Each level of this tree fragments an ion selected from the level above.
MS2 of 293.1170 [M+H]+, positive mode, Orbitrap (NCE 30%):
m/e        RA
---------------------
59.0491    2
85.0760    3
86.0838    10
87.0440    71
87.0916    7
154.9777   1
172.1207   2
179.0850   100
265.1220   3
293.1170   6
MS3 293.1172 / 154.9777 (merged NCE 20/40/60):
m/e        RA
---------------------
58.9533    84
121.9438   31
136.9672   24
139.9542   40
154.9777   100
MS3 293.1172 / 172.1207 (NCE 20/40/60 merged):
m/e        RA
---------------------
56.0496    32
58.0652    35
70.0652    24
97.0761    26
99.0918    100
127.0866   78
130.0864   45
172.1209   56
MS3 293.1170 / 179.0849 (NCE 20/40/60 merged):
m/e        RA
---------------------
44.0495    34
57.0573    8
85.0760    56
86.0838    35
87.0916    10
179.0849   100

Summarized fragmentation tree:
C11H21N2O5S+, minus C3H5O3S gives C8H16N2O2+
C11H21N2O5S+, minus C5H6O3 gives C6H15N2O2S+
FORMULA: C11H20N2O5S
SMILES: CCS(=O)(=O)N1CCN(C(=O)C2COCCO2)CC1
